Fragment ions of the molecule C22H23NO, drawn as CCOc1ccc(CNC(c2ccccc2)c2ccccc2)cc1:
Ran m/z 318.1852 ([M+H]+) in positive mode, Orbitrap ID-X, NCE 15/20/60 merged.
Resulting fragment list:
Abundant (above 30% of base peak) | 107.0486 [C7H7O+], 135.0803 [C9H11O+], 167.0854 [C13H11+]
Less abundant (5-30%) | 152.0615, 165.0695 [C13H9+], 166.0772 [C13H10+]
